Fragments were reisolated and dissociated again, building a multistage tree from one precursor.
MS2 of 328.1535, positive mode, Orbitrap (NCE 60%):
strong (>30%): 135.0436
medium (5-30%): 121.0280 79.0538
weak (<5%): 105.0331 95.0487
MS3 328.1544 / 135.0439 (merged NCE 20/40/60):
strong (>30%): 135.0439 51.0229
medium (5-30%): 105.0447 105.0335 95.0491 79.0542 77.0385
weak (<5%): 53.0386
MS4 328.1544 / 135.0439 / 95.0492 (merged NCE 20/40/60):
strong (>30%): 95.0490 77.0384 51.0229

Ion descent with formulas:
C19H22NO4+, minus C11H15NO2 gives C8H7O2+, minus C2O gives C6H7O+
1. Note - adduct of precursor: [M+H]+
2. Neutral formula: C19H21NO4
3. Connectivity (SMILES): CCCCOc1ccc(C(=O)NCc2ccc3c(c2)OCO3)cc1
